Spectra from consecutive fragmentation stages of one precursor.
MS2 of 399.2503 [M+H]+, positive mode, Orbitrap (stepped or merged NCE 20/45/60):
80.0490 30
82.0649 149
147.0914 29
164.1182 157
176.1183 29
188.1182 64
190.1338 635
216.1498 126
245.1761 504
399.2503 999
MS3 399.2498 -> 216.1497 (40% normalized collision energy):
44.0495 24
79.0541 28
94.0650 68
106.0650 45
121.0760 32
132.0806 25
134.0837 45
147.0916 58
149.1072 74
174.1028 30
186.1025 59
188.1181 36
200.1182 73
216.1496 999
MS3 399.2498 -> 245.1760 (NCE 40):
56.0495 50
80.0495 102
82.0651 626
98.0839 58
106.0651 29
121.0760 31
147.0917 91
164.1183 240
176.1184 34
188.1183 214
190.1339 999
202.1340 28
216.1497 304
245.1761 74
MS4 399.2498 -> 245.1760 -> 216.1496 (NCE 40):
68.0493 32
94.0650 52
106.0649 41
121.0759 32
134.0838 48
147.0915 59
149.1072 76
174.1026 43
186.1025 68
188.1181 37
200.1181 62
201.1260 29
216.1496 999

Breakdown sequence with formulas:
C21H31N6O2+ -(C8H13N3O2)-> C13H18N3+
C21H31N6O2+ -(C7H10N2O2)-> C14H21N4+ -(CH3N)-> C13H18N3+
1. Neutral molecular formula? C21H30N6O2
2. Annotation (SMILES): Cc1nc(C2CC2)nc(N2CCN(Cc3nnc(C4CCOCC4)o3)CC2)c1C
